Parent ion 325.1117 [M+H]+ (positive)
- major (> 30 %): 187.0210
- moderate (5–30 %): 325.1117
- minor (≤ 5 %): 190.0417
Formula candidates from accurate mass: C17H16N4OS (-0.2 ppm), C15H18FN2O3P (+1.6 ppm), C14H17FN4O2S (-3.7 ppm), C10H13FN10S (+4.6 ppm); 30 CHNOPSFCl formulas within 5 ppm
Write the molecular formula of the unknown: C17H16N4OS
Give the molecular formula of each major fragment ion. 187.0210 C11H7OS+
Top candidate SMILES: C1CC(n2ccnn2)CN1C(=O)c1ccc(-c2ccsc2)cc1
MS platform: Orbitrap ID-X
Energy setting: 20% (normalized)
